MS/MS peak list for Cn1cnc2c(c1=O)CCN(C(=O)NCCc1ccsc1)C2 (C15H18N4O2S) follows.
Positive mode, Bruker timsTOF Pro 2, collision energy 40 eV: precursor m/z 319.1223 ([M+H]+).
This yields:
**+++ 30-100%** 192.077	149.072	92.050
**++ 5-30%** 166.097	151.049	150.068	137.070	133.039	111.033	111.027	108.045
**+ 0-5%** 148.064	123.055	121.077	80.049	77.039
